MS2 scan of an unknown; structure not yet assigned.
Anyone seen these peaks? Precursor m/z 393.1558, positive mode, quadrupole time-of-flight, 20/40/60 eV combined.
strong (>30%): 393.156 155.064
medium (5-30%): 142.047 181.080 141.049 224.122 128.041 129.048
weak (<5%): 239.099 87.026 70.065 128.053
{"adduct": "[M+H]+", "neutral_mass": "392.1482", "precursor_ion": "C19H23F2N4OS+", "fragments": "239.099 C12H13F2N2O+, 142.047 C7H6F2N+, 129.048 C5H9N2S+, 128.041 C5H8N2S+, 70.065 C4H8N+", "diagnostic_ions": "70.065 = pyrrolinium (proline/pyrrolidine immonium)", "formula": "C19H22F2N4OS", "rdbe": "10", "groups": "lactam, tertiary amine, aniline nitrogen, benzene ring, piperazine, thiazole, aryl fluoride", "name": "1-(2,6-difluorophenyl)-3-[4-(4,5-dimethyl-1,3-thiazol-2-yl)piperazin-1-yl]pyrrolidin-2-one", "smiles": "Cc1nc(N2CCN(C3CCN(c4c(F)cccc4F)C3=O)CC2)sc1C"}
